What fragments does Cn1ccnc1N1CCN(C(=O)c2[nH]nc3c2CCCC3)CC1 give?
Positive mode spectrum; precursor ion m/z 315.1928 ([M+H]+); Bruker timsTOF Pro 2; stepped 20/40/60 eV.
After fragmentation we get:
**tall** 149.0720,167.1296,315.1920
**medium** 80.0479,167.1328
**short** 110.0711,137.0820
